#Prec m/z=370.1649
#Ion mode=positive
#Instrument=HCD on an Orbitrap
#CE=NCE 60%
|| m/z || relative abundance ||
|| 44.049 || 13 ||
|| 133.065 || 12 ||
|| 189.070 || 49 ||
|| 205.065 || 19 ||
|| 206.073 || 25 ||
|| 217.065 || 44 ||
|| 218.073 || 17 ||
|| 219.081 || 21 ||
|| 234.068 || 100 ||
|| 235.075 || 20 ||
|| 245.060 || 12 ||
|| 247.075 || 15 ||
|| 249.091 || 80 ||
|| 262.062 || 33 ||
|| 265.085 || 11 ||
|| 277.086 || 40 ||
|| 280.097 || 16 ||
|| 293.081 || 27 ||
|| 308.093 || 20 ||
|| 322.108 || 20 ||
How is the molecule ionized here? [M+H]+
What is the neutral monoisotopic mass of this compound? 369.1576
From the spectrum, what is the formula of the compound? C21H23NO5
Fragment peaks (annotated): 293.081 C18H13O4+; 277.086 C18H13O3+; 262.062 C17H10O3+; 249.091 C17H13O2+; 235.075 C16H11O2+; 234.068 C16H10O2+; 219.081 C16H11O+; 217.065 C16H9O+
What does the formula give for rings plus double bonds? 11
Which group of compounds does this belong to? Organoheterocyclic compounds / Benzazepines
Biosynthesis-based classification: Alkaloids; Tyrosine alkaloids; Isoquinoline alkaloids
SMILES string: COc1cc2c(cc1O)C1(OC)Cc3ccc4c(c3C1N(C)CC2)OCO4
Any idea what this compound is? Fumaritridine
Source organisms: Fumaria rostellata
